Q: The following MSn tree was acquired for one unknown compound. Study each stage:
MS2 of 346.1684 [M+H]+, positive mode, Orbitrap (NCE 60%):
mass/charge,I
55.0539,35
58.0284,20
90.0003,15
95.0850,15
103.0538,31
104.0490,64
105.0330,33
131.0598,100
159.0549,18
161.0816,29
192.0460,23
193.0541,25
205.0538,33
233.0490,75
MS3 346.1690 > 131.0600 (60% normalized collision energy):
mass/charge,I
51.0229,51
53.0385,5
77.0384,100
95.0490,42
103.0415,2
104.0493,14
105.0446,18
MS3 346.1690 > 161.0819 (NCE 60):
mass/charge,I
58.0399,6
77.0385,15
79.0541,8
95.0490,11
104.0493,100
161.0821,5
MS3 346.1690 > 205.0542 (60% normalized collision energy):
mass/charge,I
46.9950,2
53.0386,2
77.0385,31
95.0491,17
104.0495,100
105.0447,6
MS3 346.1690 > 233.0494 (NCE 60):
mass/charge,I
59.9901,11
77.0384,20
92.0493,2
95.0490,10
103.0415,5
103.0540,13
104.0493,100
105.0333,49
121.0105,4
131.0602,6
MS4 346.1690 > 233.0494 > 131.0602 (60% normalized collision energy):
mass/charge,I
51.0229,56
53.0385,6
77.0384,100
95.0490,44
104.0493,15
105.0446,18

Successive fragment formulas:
C17H24N5OS+ -(C9H15NOS)-> C8H9N4+
C17H24N5OS+ -(C8H15NO)-> C9H9N4S+
C17H24N5OS+ -(C7H15N)-> C10H9N4OS+
- Formula: C17H23N5OS
- In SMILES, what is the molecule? CC1CCCCC1NC(=O)CSc1nnc(-c2ccccc2)n1N
